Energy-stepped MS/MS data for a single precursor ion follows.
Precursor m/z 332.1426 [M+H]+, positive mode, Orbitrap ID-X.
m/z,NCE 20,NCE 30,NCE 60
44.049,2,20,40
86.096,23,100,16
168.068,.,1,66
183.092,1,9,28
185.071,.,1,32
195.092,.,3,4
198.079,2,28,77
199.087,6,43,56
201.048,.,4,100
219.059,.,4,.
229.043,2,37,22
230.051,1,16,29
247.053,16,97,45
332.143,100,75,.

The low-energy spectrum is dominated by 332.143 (C17H22N3O2S+), the high-energy spectrum by 201.048 (C11H9N2S+).
- Key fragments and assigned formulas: 247.053 C12H11N2O2S+; 230.051 C12H10N2OS+; 229.043 C12H9N2OS+; 201.048 C11H9N2S+; 183.092 C12H11N2+; 168.068 C11H8N2+; 86.096 C5H12N+; 44.049 C2H6N+
- Chemical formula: C17H21N3O2S
- Inferred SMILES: CCCCN1CN(c2ccc(C)cc2)c2ncccc2S1(=O)=O
- Give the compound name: 2-BUTYL-4-(4-METHYLPHENYL)-3,4-DIHYDRO-2H-PYRIDO[2,3-E][1,2,4]THIADIAZINE 1,1-DIOXIDE
